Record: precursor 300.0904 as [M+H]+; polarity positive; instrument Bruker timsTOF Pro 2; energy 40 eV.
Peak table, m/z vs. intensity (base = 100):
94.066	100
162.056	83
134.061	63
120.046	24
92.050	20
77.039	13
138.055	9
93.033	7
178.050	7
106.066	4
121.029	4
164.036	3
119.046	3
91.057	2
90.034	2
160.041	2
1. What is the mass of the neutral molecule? 299.0827
2. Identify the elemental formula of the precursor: C13H18NO5S+
3. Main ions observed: 162.056 C9H8NO2+, 134.061 C8H8NO+, 120.046 C7H6NO+, 94.066 C6H8N+, 92.050 C6H6N+
4. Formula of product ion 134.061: C8H8NO+
5. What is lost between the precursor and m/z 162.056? C4H10O3S
6. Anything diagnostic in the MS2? 77.039 = phenyl
7. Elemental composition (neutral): C13H17NO5S
8. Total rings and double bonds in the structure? 6
9. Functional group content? carboxylic acid; amide; benzene ring
10. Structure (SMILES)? CC(C)(C)S(=O)(=O)CC(=O)Nc1cccc(C(=O)O)c1
11. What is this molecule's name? 3-[2-(2-methylpropane-2-sulfonyl)acetamido]benzoic acid
